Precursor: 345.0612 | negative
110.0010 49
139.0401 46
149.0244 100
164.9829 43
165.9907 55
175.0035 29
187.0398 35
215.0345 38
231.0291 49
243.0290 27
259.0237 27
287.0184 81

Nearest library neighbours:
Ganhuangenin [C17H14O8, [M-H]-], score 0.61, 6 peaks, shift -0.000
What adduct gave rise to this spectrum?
[M-H]-
Neutral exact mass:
346.0689
Candidate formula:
C17H14O8
How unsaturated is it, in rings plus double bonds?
11
What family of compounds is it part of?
Phenylpropanoids and polyketides > Flavonoids > O-methylated flavonoids
Biosynthesis-based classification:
Shikimates and Phenylpropanoids / Flavonoids
Translate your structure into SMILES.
c1(O)ccc(-c2oc3cc(O)c(OC)c(O)c3c(=O)c2OC)cc1O
Compound:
Axillarin
Which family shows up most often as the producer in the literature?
Asteraceae
Instrument:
Orbitrap ID-X
Collision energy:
60% (normalized)
